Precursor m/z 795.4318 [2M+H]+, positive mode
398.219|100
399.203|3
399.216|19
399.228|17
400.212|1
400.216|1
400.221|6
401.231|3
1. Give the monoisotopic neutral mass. 397.2114
2. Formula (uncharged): C21H27N5O3
3. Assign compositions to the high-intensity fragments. 398.219 C21H28N5O3+
4. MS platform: Bruker timsTOF Pro 2
5. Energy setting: 20 eV
6. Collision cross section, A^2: 278.4
